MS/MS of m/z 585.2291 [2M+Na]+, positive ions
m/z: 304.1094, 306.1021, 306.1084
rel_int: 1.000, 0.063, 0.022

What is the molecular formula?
C13H19N3O2S
Instrument:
Bruker timsTOF Pro 2
Which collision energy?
40 eV
CCS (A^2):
251.4
